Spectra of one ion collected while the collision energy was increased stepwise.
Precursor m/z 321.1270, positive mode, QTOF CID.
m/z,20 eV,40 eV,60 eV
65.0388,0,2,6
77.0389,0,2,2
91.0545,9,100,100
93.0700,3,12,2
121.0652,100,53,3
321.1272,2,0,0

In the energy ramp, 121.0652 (C8H9O+) starts as the base peak and 91.0545 (C7H7+) ends as it.
{"adduct": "[M+H]+", "fragments": "121.0652 C8H9O+; 93.0700 C7H9+; 91.0545 C7H7+", "formula": "C16H20N2O3S", "smiles": "CNS(=O)(=O)c1cccc(CNCc2ccccc2OC)c1"}
